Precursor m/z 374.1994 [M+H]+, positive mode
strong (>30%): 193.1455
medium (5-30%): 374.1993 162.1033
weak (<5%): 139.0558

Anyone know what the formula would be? C19H24FN5O2
Suggested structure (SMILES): N(C)(C(=O)NCc1ccc(OC)c(F)c1)C1CCCN(c2cccnn2)C1
Substance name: 3-[(3-fluoro-4-methoxyphenyl)methyl]-1-methyl-1-[1-(pyridazin-3-yl)piperidin-3-yl]urea
Instrument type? Bruker timsTOF Pro 2
Energy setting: 20 eV
Collision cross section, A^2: 191.4
